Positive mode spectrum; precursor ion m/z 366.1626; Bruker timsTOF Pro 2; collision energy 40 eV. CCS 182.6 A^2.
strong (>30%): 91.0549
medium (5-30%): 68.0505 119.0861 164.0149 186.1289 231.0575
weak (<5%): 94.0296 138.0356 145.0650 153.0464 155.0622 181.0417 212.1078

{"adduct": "[M+H]+", "formula": "C21H20FN3O2", "smiles": "CC(Cc1ccccc1)n1cccc1C(=O)Nc1ccc(F)c(C(N)=O)c1"}
